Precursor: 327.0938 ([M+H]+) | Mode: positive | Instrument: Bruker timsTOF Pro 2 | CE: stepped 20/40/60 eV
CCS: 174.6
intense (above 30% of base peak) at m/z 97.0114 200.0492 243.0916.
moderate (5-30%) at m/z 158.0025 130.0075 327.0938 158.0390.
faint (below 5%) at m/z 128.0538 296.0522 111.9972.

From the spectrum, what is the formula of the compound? C13H18N4O2S2. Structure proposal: CCCn1c(O)nnc1SCC(=O)N(C)Cc1cccs1.
